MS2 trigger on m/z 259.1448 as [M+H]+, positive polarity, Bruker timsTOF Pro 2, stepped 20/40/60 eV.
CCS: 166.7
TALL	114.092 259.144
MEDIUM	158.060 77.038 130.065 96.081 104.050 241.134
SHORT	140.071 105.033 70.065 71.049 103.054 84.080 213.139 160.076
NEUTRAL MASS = 258.1368
PRECURSOR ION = C15H19N2O2+
DIAGNOSTIC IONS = 77.038 = phenyl
FORMULA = C15H18N2O2
RDBE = 8
GROUPS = alcohol; tertiary amine; benzene ring; piperidine
SMILES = OC1CCN(Cc2cc(-c3ccccc3)no2)CC1
